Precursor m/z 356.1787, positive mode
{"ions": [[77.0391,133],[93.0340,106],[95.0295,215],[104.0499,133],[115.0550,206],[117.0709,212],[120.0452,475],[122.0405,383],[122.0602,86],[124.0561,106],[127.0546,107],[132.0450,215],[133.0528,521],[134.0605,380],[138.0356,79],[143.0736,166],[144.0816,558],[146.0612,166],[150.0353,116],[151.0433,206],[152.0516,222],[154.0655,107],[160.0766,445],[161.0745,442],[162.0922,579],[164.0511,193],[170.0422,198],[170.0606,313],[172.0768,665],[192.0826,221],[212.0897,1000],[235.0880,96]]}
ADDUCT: [M+H]+
NEUTRAL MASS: 355.1707
FORMULA: C17H23F2N3O3
PRECURSOR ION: C17H24F2N3O3+
DIAGNOSTIC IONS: 77.0391 = phenyl
SMILES: O=C(NC1CCOCC1)NC1CCN(c2ccccc2OC(F)F)C1
INSTRUMENT: Bruker timsTOF Pro 2
COLLISION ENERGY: 60 eV
CCS: 182.0
